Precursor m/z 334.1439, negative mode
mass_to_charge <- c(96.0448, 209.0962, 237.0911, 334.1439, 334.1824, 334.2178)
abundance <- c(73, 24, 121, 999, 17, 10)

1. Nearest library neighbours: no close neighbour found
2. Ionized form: [M-H]-
3. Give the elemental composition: C21H21NO3
4. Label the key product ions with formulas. 237.0911 C16H13O2-; 96.0448 C5H6NO-
5. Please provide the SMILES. Cc1ccc(O)c(C(CC(=O)NCc2ccco2)c2ccccc2)c1
6. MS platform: Orbitrap ID-X
7. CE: 20% (normalized)
